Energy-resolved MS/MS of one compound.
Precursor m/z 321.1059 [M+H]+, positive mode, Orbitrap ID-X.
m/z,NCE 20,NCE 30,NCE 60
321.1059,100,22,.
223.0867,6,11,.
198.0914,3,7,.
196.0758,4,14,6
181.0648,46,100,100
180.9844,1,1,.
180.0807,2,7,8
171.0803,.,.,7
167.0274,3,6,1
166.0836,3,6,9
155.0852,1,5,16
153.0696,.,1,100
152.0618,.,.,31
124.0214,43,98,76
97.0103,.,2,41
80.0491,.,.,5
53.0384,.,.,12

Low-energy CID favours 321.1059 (C19H17N2OS+), whereas high-energy CID favours 153.0696 (C12H9+).
Write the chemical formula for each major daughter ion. 223.0867 C14H11N2O+, 196.0758 C13H10NO+, 181.0648 C13H9O+, 155.0852 C12H11+, 153.0696 C12H9+, 152.0618 C12H8+, 124.0214 C6H6NS+, 97.0103 C5H5S+
Elemental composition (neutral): C19H16N2OS
Give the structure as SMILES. Cc1ccc(C=NNC(=O)c2ccc(-c3ccccc3)cc2)s1
